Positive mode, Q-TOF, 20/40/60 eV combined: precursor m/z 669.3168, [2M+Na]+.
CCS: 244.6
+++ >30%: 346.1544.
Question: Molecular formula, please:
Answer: C19H21N3O2
Question: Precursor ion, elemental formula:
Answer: C38H42N6NaO4+
Question: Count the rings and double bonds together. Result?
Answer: 11
